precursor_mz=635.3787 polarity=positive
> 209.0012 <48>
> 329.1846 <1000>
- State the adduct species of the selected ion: [2M+Na]+
- Theoretical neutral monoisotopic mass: 306.1943
- Molecular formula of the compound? C17H26N2O3
- Write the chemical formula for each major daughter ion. 329.1846 C17H26N2NaO3+
- Suggested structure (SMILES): COc1ccc(CC(C)CNC(=O)C2CN(C)CCO2)cc1
- MS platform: Bruker timsTOF Pro 2
- Energy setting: 20/40/60 eV combined
- CCS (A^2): 247.3
